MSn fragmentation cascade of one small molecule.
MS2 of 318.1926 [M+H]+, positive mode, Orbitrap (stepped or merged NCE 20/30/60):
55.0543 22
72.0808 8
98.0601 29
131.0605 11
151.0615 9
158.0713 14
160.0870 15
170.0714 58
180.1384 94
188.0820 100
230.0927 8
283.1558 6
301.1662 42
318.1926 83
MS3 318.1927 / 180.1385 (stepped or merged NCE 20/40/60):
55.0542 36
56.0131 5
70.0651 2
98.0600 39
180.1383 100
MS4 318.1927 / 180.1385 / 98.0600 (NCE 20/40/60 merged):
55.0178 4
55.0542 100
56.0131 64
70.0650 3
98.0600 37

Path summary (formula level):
C16H24N5O2+, minus C5H6N4O gives C11H18NO+, minus C6H10 gives C5H8NO+
{"formula": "C16H23N5O2", "smiles": "NC(=O)c1nccnc1N1CCC(CC(=O)N2CCCC2)CC1"}
